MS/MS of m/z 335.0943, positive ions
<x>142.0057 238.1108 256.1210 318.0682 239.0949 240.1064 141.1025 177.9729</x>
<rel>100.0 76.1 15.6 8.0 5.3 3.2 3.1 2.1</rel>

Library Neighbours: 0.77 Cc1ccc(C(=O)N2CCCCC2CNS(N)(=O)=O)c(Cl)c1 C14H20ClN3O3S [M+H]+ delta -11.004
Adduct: [M+H]+
Neutral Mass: 334.0866
Candidate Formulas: C12H19ClN4O3S (+1.2 ppm), C8H18ClF2N6O2P (-4.6 ppm), C9H18F3N4O2PS (+9.0 ppm); 93 CHNOPSFCl formulas within 10 ppm
Formula: C12H19ClN4O3S
Neutral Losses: H3N (ammonia) to 318.0682
Smiles: C1CCN(C(=O)c2cc(Cl)cn2C)C(CNS(N)(=O)=O)C1
Instrument: Bruker timsTOF Pro 2
Collision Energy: 20 eV
Ccs: 172.1
